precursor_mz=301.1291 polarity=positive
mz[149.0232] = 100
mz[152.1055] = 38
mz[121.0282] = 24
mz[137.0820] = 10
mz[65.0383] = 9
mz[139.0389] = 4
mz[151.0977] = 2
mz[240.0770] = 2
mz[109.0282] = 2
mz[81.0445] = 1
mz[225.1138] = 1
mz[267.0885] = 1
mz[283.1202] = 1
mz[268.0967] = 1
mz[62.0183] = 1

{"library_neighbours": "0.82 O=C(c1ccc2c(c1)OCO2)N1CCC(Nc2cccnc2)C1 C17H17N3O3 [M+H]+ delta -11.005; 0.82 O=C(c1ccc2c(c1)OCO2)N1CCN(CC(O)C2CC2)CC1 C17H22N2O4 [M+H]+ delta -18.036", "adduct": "[M+H]+", "candidate_formulas": "C15H16N4O3 (-1.4 ppm), C14H24Cl2F2 (-1.6 ppm), C10H16F4N4O2 (+2.9 ppm), C15H19ClF2N2 (+4.5 ppm); 19 CHNOPSFCl formulas within 5 ppm", "formula": "C15H16N4O3", "fragments": "152.1055 C7H12N4+, 149.0232 C8H5O3+, 121.0282 C7H5O2+", "smiles": "CN(C)c1nccc(CNC(=O)c2ccc3c(c2)OCO3)n1", "instrument": "Orbitrap ID-X", "collision_energy": "NCE 60%"}
